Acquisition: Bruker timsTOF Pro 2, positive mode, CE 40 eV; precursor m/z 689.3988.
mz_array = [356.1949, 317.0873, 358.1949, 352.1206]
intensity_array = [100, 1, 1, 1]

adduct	[2M+Na]+
neutral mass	333.2052
formula	C18H27N3O3
precursor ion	C36H54N6NaO6+
